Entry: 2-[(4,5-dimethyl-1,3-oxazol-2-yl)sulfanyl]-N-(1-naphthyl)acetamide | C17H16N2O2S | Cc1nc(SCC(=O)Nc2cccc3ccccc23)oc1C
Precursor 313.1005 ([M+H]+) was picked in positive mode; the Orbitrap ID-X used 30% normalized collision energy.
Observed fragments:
picco 82.065 int. 11 | picco 91.054 int. 3 | picco 128.016 int. 5 C5H6NOS+ | picco 142.032 int. 43 C6H8NOS+ | picco 160.043 int. 2 | picco 167.073 int. 3 C12H9N+ | picco 170.027 int. 100 C7H8NO2S+ | picco 184.076 int. 2 C12H10NO+ | picco 295.091 int. 4 C17H15N2OS+ | picco 313.101 int. 4 C17H17N2O2S+
